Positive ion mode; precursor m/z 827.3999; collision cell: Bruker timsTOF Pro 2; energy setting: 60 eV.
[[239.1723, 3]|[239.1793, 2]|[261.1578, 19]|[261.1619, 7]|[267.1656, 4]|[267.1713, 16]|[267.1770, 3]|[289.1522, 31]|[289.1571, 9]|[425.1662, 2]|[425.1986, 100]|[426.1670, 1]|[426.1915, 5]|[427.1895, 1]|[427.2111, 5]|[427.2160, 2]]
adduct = [2M+Na]+
formula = C21H27FN4O3
precursor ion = C42H54F2N8NaO6+
smiles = CCN(CC)C(=O)C1CCN(C(=O)CCc2nc(-c3ccc(F)cc3)no2)CC1
name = N,N-diethyl-1-{3-[3-(4-fluorophenyl)-1,2,4-oxadiazol-5-yl]propanoyl}piperidine-4-carboxamide
